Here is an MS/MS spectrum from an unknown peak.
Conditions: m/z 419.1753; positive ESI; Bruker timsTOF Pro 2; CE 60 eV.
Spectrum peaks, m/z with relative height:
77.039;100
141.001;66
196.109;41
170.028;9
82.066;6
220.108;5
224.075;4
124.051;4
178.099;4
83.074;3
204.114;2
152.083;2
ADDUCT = [M+H]+
FORMULA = C20H26N4O4S
GROUPS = alcohol, aniline nitrogen, sulfonamide, benzene ring, piperidine
SMILES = O=c1cc(N2CCC(O)CC2)cnn1C1CCCN(S(=O)(=O)c2ccccc2)C1
